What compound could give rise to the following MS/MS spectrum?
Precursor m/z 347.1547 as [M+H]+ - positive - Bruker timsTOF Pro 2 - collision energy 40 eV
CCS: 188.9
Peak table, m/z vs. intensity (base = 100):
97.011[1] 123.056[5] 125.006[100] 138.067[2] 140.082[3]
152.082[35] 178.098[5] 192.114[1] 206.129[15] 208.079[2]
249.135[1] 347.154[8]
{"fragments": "206.129 C11H16N3O+, 152.082 C7H10N3O+, 125.006 C6H5OS+", "formula": "C17H22N4O2S", "rdbe": "9", "smiles": "C1CC(NC(=O)c2ccc(C)s2)CCN1c1cc(C)nc(OC)n1", "name": "N-[1-(2-methoxy-6-methylpyrimidin-4-yl)piperidin-4-yl]-5-methylthiophene-2-carboxamide"}
